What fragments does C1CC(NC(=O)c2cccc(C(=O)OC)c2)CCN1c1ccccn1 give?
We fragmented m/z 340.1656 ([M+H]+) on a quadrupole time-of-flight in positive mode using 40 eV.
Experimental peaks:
ProductMz|Abundance|Annotation
78.0342|0.052|C5H4N+
103.0179|0.030|C7H3O+
107.0606|1.000|C6H7N2+
133.0765|0.208|C8H9N2+
135.0445|0.207|C8H7O2+
146.0844|0.023|C9H10N2+
159.0925|0.029|C10H11N2+
161.1080|0.263|C10H13N2+
163.0399|0.617|C9H7O3+
CCS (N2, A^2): 186.6
